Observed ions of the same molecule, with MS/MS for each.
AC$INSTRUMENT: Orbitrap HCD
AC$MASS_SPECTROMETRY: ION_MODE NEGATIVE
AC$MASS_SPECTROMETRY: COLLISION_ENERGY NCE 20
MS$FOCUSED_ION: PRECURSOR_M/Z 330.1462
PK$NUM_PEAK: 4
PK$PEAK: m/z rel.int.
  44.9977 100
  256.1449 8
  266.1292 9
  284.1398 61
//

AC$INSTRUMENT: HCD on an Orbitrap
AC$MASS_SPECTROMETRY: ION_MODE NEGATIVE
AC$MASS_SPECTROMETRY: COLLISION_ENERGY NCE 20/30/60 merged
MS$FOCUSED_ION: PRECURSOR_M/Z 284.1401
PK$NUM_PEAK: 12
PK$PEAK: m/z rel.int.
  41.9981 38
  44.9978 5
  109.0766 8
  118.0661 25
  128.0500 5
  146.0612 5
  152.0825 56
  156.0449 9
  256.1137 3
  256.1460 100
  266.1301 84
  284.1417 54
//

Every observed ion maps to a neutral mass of 285.1480 from 330.1462 as [M+HCOO]-, 285.1474 from 284.1401 as [M-H]-.
- Formula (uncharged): C16H19N3O2
- Note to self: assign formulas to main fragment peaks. from the [M+HCOO]- precursor, 284.1398 C16H18N3O2-, 266.1292 C16H16N3O-, 256.1449 C15H18N3O-
- Connectivity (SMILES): O=C(NC1c2ccccc2CC1O)c1cn(C)nc1CC
